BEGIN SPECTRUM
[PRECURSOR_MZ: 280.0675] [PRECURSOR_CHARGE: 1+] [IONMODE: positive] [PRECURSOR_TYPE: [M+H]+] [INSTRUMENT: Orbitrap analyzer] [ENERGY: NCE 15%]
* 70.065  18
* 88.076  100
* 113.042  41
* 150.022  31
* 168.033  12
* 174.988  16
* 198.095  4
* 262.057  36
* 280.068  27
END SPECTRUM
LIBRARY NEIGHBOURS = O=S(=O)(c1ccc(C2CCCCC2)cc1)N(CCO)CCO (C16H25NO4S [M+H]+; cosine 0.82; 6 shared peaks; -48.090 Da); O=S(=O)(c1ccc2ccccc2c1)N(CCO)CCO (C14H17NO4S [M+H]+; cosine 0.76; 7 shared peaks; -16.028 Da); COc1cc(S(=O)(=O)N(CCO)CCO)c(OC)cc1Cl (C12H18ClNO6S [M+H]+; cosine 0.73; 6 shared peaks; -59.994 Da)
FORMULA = C10H17NO4S2
GROUPS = alcohol, sulfonamide, thiophene
SMILES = Cc1cc(S(=O)(=O)N(CCO)CCO)sc1C
